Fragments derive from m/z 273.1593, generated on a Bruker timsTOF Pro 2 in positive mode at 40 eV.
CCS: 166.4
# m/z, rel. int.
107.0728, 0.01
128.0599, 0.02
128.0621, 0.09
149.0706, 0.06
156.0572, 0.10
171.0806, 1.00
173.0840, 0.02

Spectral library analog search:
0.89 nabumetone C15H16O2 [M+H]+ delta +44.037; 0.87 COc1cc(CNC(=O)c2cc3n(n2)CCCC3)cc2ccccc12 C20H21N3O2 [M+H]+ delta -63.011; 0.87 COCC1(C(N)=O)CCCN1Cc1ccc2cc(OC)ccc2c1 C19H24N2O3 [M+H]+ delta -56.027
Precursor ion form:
[M+H]+
Formulas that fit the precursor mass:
C16H20N2O2 (-1.7 ppm), C8H22ClFN6O (-2.7 ppm), C11H20F4N2O (+3.1 ppm), C9H17FN8O (+4.0 ppm), C8H21FN4O5 (+8.9 ppm); 15 CHNOPSFCl formulas within 10 ppm
Elemental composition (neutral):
C16H20N2O2
Elemental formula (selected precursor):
C16H21N2O2+
Identify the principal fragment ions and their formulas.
171.0806 C12H11O+; 156.0572 C11H8O+; 128.0621 C10H8+
Canonical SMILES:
COc1ccc2cc(CN(C)CCC(N)=O)ccc2c1
